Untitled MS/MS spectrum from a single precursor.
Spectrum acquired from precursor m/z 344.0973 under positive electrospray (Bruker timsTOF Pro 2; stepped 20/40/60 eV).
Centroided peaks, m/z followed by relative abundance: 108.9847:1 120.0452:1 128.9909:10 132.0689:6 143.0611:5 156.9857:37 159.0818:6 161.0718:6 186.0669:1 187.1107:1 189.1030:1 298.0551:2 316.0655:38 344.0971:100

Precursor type [M+H]+; M(neutral) = 344.0973 - 1.0073 = 343.0900 Da.
Candidate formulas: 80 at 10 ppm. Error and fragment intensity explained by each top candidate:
C15H16ClF2N3O2 +0.3 ppm, 100%
C16H14FN5OS -0.8 ppm, 100%
C14H16F2N3O3P +0.8 ppm, 100%
C17H20Cl2FNO -1.7 ppm, 100%
C18H15ClFN3O +3.7 ppm, 100%
Coverage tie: C18H15ClFN3O and C15H16ClF2N3O2. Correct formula C18H15ClFN3O, mass error +3.7 ppm, RDBE 12.
Observed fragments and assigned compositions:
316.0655 C16H12ClFN3O+, loss of ethylene (C2H4)
156.9857 C7H3ClFO+, loss of C11H13N3
128.9909 C6H3ClF+, loss of C12H13N3O
Portions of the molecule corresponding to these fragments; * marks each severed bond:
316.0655 *n1ccnc1-c1cccc(NC(=O)c2cccc(Cl)c2F)c1
156.9857 *C(=O)c1cccc(Cl)c1F
128.9909 *c1cccc(Cl)c1F
Structure: CCn1ccnc1-c1cccc(NC(=O)c2cccc(Cl)c2F)c1 (C18H15ClFN3O).
